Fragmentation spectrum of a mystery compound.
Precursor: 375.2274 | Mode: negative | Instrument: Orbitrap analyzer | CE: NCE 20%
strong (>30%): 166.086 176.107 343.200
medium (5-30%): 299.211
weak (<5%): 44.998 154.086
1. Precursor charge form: [M-H]-
2. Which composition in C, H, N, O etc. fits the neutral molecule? C21H32N2O4
3. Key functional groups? ester, amide, methoxy, benzene ring
4. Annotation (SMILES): COC(=O)C(CC(C)C)NC(=O)CCNC(=O)c1ccc(C(C)(C)C)cc1
